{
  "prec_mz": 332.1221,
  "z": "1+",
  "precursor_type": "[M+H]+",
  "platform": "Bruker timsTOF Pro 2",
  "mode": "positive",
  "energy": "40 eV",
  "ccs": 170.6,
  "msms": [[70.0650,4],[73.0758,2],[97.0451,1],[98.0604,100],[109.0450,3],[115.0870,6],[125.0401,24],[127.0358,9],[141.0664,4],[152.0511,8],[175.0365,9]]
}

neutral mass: 331.1144
precursor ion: C14H17F3N3O3+
fragments: 175.0365 C8H6F3O+; 152.0511 C8H7FNO+; 141.0664 C6H9N2O2+; 127.0358 C7H5F2+; 125.0401 C7H6FO+; 115.0870 C5H11N2O+; 98.0604 C5H8NO+; 70.0650 C4H8N+
diagnostic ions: 109.0450 = fluorobenzyl; 70.0650 = pyrrolinium (proline/pyrrolidine immonium)
formula: C14H16F3N3O3
rdbe: 7
groups: lactam, urea, benzene ring, aryl fluoride
smiles: c1(F)ccc(OC(F)F)c(CNC(=O)NC2CC(=O)N(C)C2)c1
